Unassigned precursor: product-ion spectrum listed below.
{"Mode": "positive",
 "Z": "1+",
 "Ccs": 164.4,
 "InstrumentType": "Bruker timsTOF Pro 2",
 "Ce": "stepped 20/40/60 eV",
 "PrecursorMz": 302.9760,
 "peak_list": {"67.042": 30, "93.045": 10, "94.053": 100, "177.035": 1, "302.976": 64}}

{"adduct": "[M+H]+", "neutral_mass": "301.9684", "precursor_ion": "C11H9Cl2N2O2S+", "formula": "C11H8Cl2N2O2S", "rdbe": "8", "groups": "aniline nitrogen; sulfonamide; benzene ring; pyridine; aryl chloride", "smiles": "O=S(=O)(Nc1cccnc1)c1cc(Cl)ccc1Cl"}
